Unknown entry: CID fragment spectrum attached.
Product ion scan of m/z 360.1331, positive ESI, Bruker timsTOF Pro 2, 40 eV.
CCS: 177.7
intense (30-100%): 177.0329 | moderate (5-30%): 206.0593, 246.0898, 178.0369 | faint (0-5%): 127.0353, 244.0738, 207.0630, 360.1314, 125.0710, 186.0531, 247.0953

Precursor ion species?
[M+H]+
exact_mass_neutral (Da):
359.1257
Formula, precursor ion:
C16H18F4N3O2+
Annotate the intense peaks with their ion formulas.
246.0898 C12H12F4N+, 206.0593 C9H8F4N+, 127.0353 C7H5F2+
State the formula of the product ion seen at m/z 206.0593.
C9H8F4N+
What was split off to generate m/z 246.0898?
C4H6N2O2
Best-fit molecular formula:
C16H17F4N3O2
How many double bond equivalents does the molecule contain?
8
Structural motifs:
alcohol, tertiary amine, benzene ring, pyrrolidine, pyrazole, trifluoromethyl, aryl fluoride
Predicted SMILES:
Cn1cc(OC2CN(Cc3ccc(F)cc3C(F)(F)F)CC2O)cn1
Which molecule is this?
(3R,4R)-1-{[4-fluoro-2-(trifluoromethyl)phenyl]methyl}-4-[(1-methyl-1H-pyrazol-4-yl)oxy]pyrrolidin-3-ol
